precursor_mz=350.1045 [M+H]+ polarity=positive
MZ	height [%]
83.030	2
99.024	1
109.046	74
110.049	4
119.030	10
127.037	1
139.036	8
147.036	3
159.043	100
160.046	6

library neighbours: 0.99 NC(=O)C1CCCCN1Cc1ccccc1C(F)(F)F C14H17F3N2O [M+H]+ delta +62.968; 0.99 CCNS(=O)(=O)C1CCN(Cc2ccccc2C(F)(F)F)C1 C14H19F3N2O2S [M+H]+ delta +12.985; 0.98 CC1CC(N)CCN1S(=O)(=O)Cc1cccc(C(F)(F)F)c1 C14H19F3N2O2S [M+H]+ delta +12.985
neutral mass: 349.0959
formula: C15H18F3NO3S
smiles: CC(C(=O)N(Cc1ccc(C(F)(F)F)cc1)C1CC1)S(C)(=O)=O
instrument: Bruker timsTOF Pro 2
collision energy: 60 eV
ccs: 176.0
